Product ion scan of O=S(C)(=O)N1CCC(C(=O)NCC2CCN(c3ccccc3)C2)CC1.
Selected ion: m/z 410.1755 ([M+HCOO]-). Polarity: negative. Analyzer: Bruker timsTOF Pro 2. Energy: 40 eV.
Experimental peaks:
LOW at m/z 162.059 [C6H12NO2S-]; 365.167.
MID at m/z 78.987 [CH3O2S-].
HIGH at m/z 93.997 [CH4NO2S-]; 286.193 [C17H24N3O-]; 364.170 [C18H26N3O3S-].
